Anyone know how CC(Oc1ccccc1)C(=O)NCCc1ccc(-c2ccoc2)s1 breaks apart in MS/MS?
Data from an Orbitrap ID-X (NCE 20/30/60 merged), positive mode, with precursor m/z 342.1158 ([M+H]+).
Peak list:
93.0696(0.16) = C7H9+
95.0488(0.14) = C6H7O+
115.0540(0.25)
121.0645(0.58) = C8H9O+
134.0182(0.17) = C8H6S+
149.0418(0.09) = C9H9S+
166.0860(0.11) = C9H12NO2+
177.0367(1.00) = C10H9OS+
191.0524(0.09)
194.0633(0.07) = C10H12NOS+
220.0792(0.12) = C12H14NOS+
342.1155(0.13) = C19H20NO3S+
